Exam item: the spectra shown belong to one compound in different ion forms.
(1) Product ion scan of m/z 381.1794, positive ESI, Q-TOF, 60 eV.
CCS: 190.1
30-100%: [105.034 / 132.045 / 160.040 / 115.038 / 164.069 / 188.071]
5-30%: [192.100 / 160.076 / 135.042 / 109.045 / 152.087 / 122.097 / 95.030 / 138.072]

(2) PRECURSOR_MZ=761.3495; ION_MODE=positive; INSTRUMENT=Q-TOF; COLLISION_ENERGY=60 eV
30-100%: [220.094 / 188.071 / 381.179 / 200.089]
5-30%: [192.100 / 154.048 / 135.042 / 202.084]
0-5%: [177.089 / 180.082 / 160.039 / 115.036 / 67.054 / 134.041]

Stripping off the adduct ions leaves 380.1721 from 381.1794 as [M+H]+, 380.1711 from 761.3495 as [2M+H]+.
- Predicted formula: C20H23F3N2O2
- MS2 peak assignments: from the [M+H]+ precursor, 192.100 C9H13F3N+; 188.071 C11H10NO2+; 164.069 C7H9F3N+; 160.040 C9H6NO2+; 105.034 C7H5O+
- Give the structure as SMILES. CCOc1ccc2cc(C(=O)N3CCC(C(F)(F)F)C4(CCC4)C3)[nH]c2c1
- Best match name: 6-(6-ethoxy-1H-indole-2-carbonyl)-9-(trifluoromethyl)-6-azaspiro[3.5]nonane
